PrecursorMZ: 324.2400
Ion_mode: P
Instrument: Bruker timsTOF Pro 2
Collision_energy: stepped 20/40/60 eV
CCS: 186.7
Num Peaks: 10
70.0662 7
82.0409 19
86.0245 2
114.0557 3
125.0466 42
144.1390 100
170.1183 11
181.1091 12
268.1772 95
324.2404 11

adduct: [M+H]+
neutral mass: 323.2321
neutral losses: C4H8 (butene) to 268.1772
diagnostic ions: 70.0662 = pyrrolinium (proline/pyrrolidine immonium)
formula: C16H29N5O2
rdbe: 5
smiles: CC(C)COC1CCN(C(=O)NCc2ncnn2C(C)(C)C)C1
